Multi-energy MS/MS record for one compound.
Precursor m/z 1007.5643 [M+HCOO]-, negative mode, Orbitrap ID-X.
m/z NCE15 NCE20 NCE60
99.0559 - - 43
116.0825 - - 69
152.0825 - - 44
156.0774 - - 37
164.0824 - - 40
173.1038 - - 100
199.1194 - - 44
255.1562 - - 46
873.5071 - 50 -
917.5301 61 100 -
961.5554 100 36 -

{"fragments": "961.5554 C43H73N14O11-, 917.5301 C41H69N14O10-, 873.5071 C39H65N14O9-, 199.1194 C8H15N4O2-, 164.0824 C8H10N3O-, 99.0559 C4H7N2O-", "formula": "C43H74N14O11", "smiles": "CC(C)CC1NC(=O)C(Cc2ccccc2)NC(=O)C(CCN)NC(=O)C(NC(=O)C(CCN)NC(=O)C(N)C(C)O)CCNC(=O)C(C(C)O)NC(=O)C(CCN)NC(=O)C(CCN)NC1=O", "name": "PMBN"}
